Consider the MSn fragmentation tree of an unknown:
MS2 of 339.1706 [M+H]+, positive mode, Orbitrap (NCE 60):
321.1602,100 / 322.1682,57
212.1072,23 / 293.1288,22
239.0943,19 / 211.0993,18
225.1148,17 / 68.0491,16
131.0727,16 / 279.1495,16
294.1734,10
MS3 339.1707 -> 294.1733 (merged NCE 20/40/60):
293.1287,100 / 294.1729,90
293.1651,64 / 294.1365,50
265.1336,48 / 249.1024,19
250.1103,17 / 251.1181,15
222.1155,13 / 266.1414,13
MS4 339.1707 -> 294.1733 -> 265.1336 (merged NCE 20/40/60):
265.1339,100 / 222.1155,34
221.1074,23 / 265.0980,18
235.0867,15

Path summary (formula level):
C20H23N2O3+ -(CHO2)-> C19H22N2O+ -(C2H5)-> C17H17N2O+
FORMULA	C20H22N2O3
SMILES	COc1ccc2c(c1)N1C(=O)CC34C=CC[N+]5([O-])CCC2C(CC3)C145
